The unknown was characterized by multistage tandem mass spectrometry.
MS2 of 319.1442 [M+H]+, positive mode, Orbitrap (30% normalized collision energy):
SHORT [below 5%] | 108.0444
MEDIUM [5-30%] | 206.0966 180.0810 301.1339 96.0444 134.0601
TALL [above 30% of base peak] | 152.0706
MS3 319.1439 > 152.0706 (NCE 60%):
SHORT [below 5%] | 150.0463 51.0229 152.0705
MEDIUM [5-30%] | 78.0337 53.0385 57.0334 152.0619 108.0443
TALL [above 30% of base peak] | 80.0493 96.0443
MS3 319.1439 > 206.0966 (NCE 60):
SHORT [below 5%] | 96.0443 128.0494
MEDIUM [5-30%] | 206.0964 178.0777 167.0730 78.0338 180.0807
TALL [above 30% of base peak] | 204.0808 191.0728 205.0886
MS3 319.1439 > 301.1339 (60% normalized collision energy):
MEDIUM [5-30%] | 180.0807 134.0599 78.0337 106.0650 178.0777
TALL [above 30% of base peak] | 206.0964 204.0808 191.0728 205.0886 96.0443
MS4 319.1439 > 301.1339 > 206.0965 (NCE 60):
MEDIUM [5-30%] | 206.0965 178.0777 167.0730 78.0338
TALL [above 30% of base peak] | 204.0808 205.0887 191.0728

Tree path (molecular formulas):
C20H19N2O2+ -(C12H9N)-> C8H10NO2+
C20H19N2O2+ -(C5H7NO2)-> C15H12N+
C20H19N2O2+ -(H2O)-> C20H17N2O+ -(C5H5NO)-> C15H12N+
Best-fit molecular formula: C20H18N2O2. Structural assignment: OC(COc1ccccn1)Cn1c2ccccc2c2ccccc21.
